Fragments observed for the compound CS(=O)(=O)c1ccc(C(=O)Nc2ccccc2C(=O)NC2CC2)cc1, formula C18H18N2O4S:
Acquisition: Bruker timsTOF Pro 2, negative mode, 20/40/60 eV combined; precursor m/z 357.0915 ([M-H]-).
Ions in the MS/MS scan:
{"mz": [76.0322, 78.9866, 118.0300, 139.9939, 145.0409, 155.0169, 201.0670, 234.0803, 238.0520, 275.1190, 278.1064, 357.0918], "intensity": [3, 11, 4, 18, 14, 30, 14, 4, 6, 5, 5, 100], "annotation": ["C6H4-", "CH3O2S-", "C7H4NO-", "C6H4O2S-", "C8H5N2O-", "C7H7O2S-", "C11H9N2O2-", "", "", "", "C17H14N2O2-", "C18H17N2O4S-"]}
CCS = 185.8
